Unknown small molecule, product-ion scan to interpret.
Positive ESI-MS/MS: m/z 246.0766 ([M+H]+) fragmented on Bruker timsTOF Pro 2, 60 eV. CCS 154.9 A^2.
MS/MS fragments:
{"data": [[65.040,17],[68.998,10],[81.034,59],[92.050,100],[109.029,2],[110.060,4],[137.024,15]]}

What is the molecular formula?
C13H11NO4
What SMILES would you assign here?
c1(O)ccc(C(=O)OCc2ccccn2)c(O)c1
Which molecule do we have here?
(pyridin-2-yl)methyl 2,4-dihydroxybenzoate
